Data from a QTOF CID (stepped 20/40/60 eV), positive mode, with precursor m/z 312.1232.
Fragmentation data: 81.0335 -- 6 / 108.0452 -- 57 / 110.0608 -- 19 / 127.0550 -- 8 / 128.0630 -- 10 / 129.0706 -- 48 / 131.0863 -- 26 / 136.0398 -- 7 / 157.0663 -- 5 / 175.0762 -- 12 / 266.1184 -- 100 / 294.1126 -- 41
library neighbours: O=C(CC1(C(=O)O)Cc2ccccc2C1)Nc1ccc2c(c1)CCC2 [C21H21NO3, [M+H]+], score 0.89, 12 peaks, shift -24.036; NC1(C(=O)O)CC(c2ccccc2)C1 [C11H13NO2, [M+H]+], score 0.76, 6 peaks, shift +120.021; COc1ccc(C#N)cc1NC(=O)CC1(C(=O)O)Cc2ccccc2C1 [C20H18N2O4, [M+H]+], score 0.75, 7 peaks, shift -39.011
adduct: [M+H]+
formula: C18H17NO4
precursor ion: C18H18NO4+
fragments: 294.1126 C18H16NO3+, 266.1184 C17H16NO2+, 175.0762 C11H11O2+, 131.0863 C10H11+, 129.0706 C10H9+, 128.0630 C10H8+, 110.0608 C6H8NO+, 108.0452 C6H6NO+
neutral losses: H2O (water) to 294.1126, CH2O2 (formic acid (or H2O + CO)) to 266.1184
smiles: O=C(CC1(C(=O)O)Cc2ccccc2C1)Nc1ccc(O)cc1
name: 2-{[(4-hydroxyphenyl)carbamoyl]methyl}-2,3-dihydro-1H-indene-2-carboxylic acid
